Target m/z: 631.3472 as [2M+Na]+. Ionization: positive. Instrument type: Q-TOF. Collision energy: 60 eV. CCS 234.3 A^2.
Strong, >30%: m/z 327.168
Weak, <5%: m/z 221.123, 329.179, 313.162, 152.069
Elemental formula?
C17H24N2O3
Can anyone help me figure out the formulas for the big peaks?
327.168 C17H24N2NaO3+
Moieties:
amide, alcohol, tertiary amine, benzene ring, piperidine
Translate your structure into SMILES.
CN(C)C1(C(=O)N2CCCC(O)C2)COc2ccccc2C1
Give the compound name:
1-[3-(dimethylamino)-3,4-dihydro-2H-1-benzopyran-3-carbonyl]piperidin-3-ol
